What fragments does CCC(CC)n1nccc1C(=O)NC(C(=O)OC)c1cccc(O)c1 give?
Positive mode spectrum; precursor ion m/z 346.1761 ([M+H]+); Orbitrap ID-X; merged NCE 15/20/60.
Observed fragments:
**over 30%** 216.0771 [C11H10N3O2+], 122.0597 [C7H8NO+], 276.0984 [C13H14N3O4+], 137.0594 [C8H9O2+], 95.0237 [C4H3N2O+]
**5 to 30%** 165.0548 [C9H9O3+], 113.0342, 244.0720 [C12H10N3O3+]
**up to 5%** 109.0644 [C7H9O+], 346.1760 [C18H24N3O4+], 81.0695 [C6H9+], 91.0539 [C7H7+], 107.0488 [C7H7O+]
